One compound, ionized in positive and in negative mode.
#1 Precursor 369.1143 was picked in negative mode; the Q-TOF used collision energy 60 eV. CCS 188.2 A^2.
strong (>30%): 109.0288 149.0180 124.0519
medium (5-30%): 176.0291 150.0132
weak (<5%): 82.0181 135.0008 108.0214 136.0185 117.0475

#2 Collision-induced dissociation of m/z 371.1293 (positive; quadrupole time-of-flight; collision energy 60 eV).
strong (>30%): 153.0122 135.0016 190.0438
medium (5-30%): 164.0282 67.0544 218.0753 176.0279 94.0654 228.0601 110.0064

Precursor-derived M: 370.1216 from 369.1143 as [M-H]-; 370.1220 from 371.1293 as [M+H]+.
Q: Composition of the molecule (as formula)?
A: C17H18N6O2S
Q: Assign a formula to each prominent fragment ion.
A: from the [M-H]- precursor, 176.0291 C8H6N3S-; 150.0132 C6H4N3S-; 149.0180 C7H5N2S-; 124.0519 C5H6N3O-
Q: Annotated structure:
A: COc1cc(NC(=O)C2CCCN(c3ncnc4sccc34)C2)ncn1
Q: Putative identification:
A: N-(6-methoxypyrimidin-4-yl)-1-{thieno[2,3-d]pyrimidin-4-yl}piperidine-3-carboxamide
